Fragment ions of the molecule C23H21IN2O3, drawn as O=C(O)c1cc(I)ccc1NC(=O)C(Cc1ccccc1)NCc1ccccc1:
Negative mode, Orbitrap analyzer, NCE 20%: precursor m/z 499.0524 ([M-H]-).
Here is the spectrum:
S over 30%: m/z 307.9930, 455.0608, 499.0509
M 5 to 30%: m/z 126.9046, 217.9461, 347.9877, 362.9983
W up to 5%: m/z 146.0614
